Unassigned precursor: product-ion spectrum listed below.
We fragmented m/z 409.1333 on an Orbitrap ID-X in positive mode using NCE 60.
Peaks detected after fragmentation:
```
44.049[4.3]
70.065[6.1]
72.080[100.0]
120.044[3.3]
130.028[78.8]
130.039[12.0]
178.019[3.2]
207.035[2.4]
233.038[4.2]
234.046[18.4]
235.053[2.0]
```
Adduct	[M+H]+
Fragments	234.046 C11H10N2O2S+, 233.038 C11H9N2O2S+, 72.080 C4H10N+, 70.065 C4H8N+, 44.049 C2H6N+
Formula	C21H20N4O3S
Rdbe	14
Groups	amide; tertiary amine; nitrile; benzene ring; thiazole
Smiles	CN(C)CCN(C(=O)c1ccc(C#N)cc1)c1nc2cc3c(cc2s1)OCCO3
